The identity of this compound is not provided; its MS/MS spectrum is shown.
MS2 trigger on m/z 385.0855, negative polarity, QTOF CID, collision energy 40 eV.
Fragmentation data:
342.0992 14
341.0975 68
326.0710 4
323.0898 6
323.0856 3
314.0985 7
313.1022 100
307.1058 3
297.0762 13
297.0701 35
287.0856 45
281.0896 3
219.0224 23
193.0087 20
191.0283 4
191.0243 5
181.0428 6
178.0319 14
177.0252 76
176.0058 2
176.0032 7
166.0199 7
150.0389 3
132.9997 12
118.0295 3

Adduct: [M-H]-
Formula: C19H18N2O5S
Groups: carboxylic acid, amide, lactam, methoxy, thioether, benzene ring
Smiles: COc1ccc(CNC(=O)c2ccc3c(c2)NC(=O)C(C)S3)cc1C(=O)O
